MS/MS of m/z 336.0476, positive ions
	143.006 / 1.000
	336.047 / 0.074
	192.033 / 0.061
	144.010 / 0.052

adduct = [M+H]+
candidate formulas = C13H15ClFNO4S (+2.7 ppm), C9H20Cl2N3O2PS (+3.7 ppm), C8H9F4N3O7 (+7.9 ppm), C8H18ClN3O5S2 (+8.0 ppm), C10H15ClN5O2PS (+9.1 ppm); 95 CHNOPSFCl formulas within 10 ppm
formula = C13H15ClFNO4S
groups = ester, sulfone, tertiary amine, benzene ring, aryl fluoride, aryl chloride
smiles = c1cc(F)c(COC(=O)CN2CCS(=O)(=O)CC2)c(Cl)c1
name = (2-chloro-6-fluorophenyl)methyl 2-(1,1-dioxo-1lambda6-thiomorpholin-4-yl)acetate
instrument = Bruker timsTOF Pro 2
collision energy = 20 eV
ccs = 178.8
